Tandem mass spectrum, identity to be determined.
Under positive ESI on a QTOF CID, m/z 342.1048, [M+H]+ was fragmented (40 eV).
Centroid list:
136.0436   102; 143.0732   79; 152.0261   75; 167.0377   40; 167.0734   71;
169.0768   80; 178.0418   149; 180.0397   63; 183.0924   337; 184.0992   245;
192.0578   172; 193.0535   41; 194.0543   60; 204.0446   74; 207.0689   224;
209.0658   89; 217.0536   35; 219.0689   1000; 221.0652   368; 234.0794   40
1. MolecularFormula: C15H20ClN3O2S
2. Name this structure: {[1-(4-chlorophenyl)-3,5-dimethyl-1H-pyrazol-4-yl]methyl}(2-methanesulfonylethyl)amine
3. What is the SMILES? Cc1nn(-c2ccc(Cl)cc2)c(C)c1CNCCS(C)(=O)=O
